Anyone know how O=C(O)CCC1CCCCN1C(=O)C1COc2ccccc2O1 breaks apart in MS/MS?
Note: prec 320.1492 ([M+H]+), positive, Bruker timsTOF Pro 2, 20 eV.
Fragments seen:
| Ion m/z | relative abundance | annotation |
| :-: | :-: | :-: |
| 123.0812 | 4 | C8H11O+ |
| 135.0445 | 9 | C8H7O2+ |
| 140.1075 | 100 | C8H14NO+ |
| 302.1396 | 8 | C17H20NO4+ |
| 320.1500 | 20 | C17H22NO5+ |
CCS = 169.4
